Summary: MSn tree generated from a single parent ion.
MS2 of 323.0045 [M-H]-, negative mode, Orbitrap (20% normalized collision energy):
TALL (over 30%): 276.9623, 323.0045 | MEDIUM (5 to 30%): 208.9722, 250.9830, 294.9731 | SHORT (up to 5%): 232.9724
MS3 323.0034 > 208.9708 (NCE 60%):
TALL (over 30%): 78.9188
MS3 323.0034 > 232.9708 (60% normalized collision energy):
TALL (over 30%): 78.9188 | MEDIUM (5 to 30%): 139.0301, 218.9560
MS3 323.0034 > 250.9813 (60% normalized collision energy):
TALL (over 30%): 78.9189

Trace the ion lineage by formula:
C13H12BrN2O3- -(C5H6O3)-> C8H6BrN2-
C13H12BrN2O3- -(C3H6O3)-> C10H6BrN2-
C13H12BrN2O3- -(C3H4O2)-> C10H8BrN2O-
Question: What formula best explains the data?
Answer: C13H13BrN2O3
Question: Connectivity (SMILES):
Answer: Brc1ccc2[nH]c(C(=O)OCC)c(NC(C)=O)c2c1
